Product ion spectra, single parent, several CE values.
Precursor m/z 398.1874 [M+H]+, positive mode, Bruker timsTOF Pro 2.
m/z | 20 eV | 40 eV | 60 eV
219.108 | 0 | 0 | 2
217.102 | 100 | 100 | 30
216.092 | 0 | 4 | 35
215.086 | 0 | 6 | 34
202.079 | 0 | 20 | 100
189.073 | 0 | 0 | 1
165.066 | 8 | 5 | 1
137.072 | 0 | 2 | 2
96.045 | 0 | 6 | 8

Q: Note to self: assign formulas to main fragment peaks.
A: 217.102 C17H13+, 215.086 C17H11+
Q: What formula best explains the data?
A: C25H23N3O2
Q: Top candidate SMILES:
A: Cc1nc(C)c(CC(=O)NC(c2ccccc2)c2cccc3ccccc23)c(=O)[nH]1
